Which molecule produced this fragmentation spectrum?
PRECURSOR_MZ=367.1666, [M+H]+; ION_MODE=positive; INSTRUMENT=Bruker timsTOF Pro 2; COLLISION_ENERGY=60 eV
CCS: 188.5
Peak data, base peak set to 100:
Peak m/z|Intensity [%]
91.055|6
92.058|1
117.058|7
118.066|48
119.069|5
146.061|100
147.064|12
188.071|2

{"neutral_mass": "366.1580", "precursor_ion": "C21H23N2O4+", "fragments": "146.061 C9H8NO+; 118.066 C8H8N+; 117.058 C8H7N+; 91.055 C7H7+", "diagnostic_ions": "91.055 = benzyl/tropylium", "formula": "C21H22N2O4", "rdbe": "12", "groups": "ester; amide; methoxy; benzene ring", "smiles": "COC(=O)C(Cc1ccccc1)NC(=O)c1ccc2c(c1)CCN2C(C)=O"}
